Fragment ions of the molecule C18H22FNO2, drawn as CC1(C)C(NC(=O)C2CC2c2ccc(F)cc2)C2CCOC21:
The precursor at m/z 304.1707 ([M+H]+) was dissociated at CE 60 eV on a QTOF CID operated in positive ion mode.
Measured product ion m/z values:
Big peaks: 109.045 [C7H6F+], 115.055 [C9H7+], 125.039 [C10H5+], 133.045 [C9H6F+], 145.045 [C10H6F+]
Mid-size peaks: 135.061 [C9H8F+]
Small peaks: 79.054 [C6H7+], 83.029, 91.055 [C7H7+], 99.023 [C8H3+], 162.048 [C10H7FO+], 163.055 [C10H8FO+]
CCS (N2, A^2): 174.6
